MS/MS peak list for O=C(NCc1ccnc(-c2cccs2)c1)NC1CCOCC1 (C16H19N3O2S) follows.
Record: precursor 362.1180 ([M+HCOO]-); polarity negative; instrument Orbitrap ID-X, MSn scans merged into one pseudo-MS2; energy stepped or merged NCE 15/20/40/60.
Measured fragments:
major (30-100%): 44.9976. moderate (5-30%): 160.0224 [C9H6NS-] 316.1121 [C16H18N3O2S-] 362.1183 189.0491 [C10H9N2S-]. minor (0-5%): 215.0283 [C11H7N2OS-] 56.9803.
